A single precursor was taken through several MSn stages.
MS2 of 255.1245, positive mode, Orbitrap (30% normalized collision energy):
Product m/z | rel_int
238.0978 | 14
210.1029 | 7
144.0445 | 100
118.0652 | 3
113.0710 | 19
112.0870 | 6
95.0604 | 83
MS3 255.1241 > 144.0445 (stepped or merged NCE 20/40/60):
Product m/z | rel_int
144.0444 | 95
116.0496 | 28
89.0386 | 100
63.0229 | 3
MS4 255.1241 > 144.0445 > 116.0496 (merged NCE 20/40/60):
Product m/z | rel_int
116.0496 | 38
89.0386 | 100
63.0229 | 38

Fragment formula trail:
C14H15N4O+ -(C5H9N3)-> C9H6NO+ -(CO)-> C8H6N+
1. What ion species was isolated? [M+H]+
2. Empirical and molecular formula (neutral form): C14H14N4O
3. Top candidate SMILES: Cc1cc(CNC(=O)c2cc3ccccc3[nH]2)n[nH]1
